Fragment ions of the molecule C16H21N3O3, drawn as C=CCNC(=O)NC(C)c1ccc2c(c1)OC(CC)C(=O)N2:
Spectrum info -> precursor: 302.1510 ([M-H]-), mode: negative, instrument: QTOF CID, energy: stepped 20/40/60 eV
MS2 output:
133.054: 14
134.062: 34
144.046: 16
150.080: 7
151.088: 11
174.093: 15
191.119: 8
202.088: 28
219.114: 30
245.093: 6
302.151: 100
